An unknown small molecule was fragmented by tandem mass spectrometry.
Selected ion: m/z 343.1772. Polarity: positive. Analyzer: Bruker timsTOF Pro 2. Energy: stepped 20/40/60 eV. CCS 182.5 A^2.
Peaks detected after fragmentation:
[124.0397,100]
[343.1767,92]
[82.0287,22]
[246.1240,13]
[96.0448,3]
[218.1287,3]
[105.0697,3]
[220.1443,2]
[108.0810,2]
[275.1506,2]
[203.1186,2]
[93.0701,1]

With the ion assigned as [M+H]+, the free molecule has mass 343.1772 - 1.0073 = 342.1699.
Even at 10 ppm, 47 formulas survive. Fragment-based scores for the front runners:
C11H22N10OS +0.1 ppm, 100%
C18H22N4O3 +2.1 ppm, 100%
C16H27N2O4P -2.7 ppm, 100%
C13H23ClN8O +4.6 ppm, 100%
Tied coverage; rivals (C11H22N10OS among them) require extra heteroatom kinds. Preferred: C18H22N4O3, +2.1 ppm, RDBE 10.
Consistent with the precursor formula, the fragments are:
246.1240 C13H16N3O2+, loss of C5H7NO
124.0397 C6H6NO2+, loss of C12H17N3O
96.0448 C5H6NO+, loss of C13H17N3O2
82.0287 C4H4NO+, loss of C14H19N3O2
The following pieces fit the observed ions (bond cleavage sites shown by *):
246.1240 *C(=O)N1CC2CCCC2(c2nnc(C3CC3)o2)C1
124.0397 *C(=O)c1nc(C)oc1C
96.0448 *c1nc(C)oc1C
Everything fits Cc1nc(C(=O)N2CC3CCCC3(c3nnc(C4CC4)o3)C2)c(C)o1, a C18H22N4O3 molecule.
